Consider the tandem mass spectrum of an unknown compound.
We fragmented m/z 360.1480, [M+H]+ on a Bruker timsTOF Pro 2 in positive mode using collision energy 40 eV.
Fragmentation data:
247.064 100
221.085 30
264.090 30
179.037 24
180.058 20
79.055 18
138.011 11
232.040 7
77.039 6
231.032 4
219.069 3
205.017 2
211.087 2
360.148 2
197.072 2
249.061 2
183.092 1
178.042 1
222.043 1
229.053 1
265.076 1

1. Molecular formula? C19H22ClN3O2
2. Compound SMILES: CC(C)c1c(C(=O)NC2C=CC(CO)C2)cnn1-c1ccccc1Cl
3. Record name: 1-(2-chlorophenyl)-N-[(1S,4R)-4-(hydroxymethyl)cyclopent-2-en-1-yl]-5-(propan-2-yl)-1H-pyrazole-4-carboxamide
